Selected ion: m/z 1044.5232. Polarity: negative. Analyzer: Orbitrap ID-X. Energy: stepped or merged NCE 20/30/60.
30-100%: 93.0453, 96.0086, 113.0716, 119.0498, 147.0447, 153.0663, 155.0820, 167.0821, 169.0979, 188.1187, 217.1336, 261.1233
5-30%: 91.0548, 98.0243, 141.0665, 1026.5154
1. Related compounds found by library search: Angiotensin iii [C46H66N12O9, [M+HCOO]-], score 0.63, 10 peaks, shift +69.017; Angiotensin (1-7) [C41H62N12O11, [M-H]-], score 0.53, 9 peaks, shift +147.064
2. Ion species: [M-H]-
3. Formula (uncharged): C50H71N13O12
4. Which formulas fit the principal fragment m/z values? 261.1233 C14H17N2O3-, 217.1336 C13H17N2O-, 147.0447 C9H7O2-, 119.0498 C8H7O-, 96.0086 C4H2NO2-
5. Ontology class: Organic acids and derivatives > Carboxylic acids and derivatives > Amino acids, peptides, and analogues
6. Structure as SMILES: C(Cc1ccc(O)cc1)(NC(=O)C(NC(=O)C(CCCN=C(N)N)NC(=O)C(N)CC(=O)O)C(C)C)C(=O)NC(C(=O)NC(Cc1cnc[nH]1)C(=O)N1CCCC1C(=O)NC(Cc1ccccc1)C(=O)O)C(C)CC
7. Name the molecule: Angiotensin ii
